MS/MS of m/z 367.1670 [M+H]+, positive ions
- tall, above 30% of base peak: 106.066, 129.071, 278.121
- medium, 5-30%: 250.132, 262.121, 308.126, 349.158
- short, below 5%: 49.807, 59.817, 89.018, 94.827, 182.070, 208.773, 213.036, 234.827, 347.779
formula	C21H22N2O4
smiles	CC(=O)NCc1ccc(NC(=O)CC2(C(=O)O)Cc3ccccc3C2)cc1
instrument	Bruker timsTOF Pro 2
collision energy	20/40/60 eV combined
ccs	195.3
